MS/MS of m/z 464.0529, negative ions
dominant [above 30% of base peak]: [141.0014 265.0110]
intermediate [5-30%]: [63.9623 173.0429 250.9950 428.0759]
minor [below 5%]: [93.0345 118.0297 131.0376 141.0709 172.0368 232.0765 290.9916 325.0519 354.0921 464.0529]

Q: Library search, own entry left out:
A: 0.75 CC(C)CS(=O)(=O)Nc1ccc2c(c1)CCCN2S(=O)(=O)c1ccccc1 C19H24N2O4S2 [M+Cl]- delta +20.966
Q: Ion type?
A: [M+Cl]-
Q: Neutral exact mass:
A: 429.0817
Q: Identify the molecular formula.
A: C20H19N3O4S2
Q: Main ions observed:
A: 265.0110 C11H9N2O2S2-, 141.0014 C6H5O2S-, 63.9623 O2S-
Q: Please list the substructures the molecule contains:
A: amide; sulfone; thioether; benzene ring
Q: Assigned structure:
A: CCOc1ccc(NC(=O)CSc2ccc(S(=O)(=O)c3ccccc3)nn2)cc1
Q: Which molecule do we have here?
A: 2-{[6-(BENZENESULFONYL)PYRIDAZIN-3-YL]SULFANYL}-N-(4-ETHOXYPHENYL)ACETAMIDE
Q: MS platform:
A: Orbitrap ID-X, MSn scans merged into one pseudo-MS2
Q: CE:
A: merged NCE 15/20/40/60
